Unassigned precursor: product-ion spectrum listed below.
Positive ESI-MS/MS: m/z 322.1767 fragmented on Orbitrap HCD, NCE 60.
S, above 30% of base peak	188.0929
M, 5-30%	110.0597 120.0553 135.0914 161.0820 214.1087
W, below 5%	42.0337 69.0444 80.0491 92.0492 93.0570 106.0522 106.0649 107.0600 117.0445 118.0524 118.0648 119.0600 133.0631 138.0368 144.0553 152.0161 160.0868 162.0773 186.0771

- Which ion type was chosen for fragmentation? [M+H]+
- What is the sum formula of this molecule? C17H19N7
- Deduced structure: c1ccc(CN2CCN(c3ccc(-n4cccn4)nn3)CC2)nc1
